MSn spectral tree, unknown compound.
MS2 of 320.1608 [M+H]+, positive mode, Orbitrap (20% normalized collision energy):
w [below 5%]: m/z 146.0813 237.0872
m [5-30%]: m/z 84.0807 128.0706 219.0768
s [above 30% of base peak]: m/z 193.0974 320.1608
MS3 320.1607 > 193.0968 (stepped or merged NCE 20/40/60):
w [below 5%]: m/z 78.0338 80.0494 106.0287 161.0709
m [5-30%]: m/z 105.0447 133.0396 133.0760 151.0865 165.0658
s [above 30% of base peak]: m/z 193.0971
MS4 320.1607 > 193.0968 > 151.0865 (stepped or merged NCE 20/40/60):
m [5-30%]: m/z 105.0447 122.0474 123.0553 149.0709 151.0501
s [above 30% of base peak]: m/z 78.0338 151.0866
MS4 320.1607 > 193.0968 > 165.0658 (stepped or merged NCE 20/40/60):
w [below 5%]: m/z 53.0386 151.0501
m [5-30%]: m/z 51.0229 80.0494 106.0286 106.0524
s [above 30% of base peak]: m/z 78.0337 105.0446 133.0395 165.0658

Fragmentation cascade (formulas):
C16H22N3O4+ -(C6H9NO2)-> C10H13N2O2+ -(C2H2O)-> C8H11N2O+
C16H22N3O4+ -(C6H9NO2)-> C10H13N2O2+ -(C2H4)-> C8H9N2O2+
Which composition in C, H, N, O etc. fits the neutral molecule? C16H21N3O4. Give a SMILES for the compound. COC(=O)c1cnc2c(c1)CCCN2C(=O)N1CCCC(O)C1.
